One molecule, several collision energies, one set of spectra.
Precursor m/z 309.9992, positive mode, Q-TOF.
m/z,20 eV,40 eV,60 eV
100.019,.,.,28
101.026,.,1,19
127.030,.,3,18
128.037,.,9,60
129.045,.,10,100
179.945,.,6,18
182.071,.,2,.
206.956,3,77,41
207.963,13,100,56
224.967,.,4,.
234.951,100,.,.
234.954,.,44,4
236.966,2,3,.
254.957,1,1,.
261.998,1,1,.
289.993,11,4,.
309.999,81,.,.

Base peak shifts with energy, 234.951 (C9H4BrN2O+) first, then 129.045 (C8H5N2+) at the top of the ramp.
1. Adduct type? [M+H]+
2. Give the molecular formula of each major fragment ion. 289.993 C12H9BrN3O+, 234.951 C9H4BrN2O+, 207.963 C8H5BrN2+, 129.045 C8H5N2+, 128.037 C8H4N2+, 127.030 C8H3N2+
3. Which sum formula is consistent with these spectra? C12H9BrFN3O
4. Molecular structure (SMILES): O=C(NC1CC1F)c1cc(Br)c2nccnc2c1
5. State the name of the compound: 8-bromo-N-[(1R,2S)-2-fluorocyclopropyl]quinoxaline-6-carboxamide
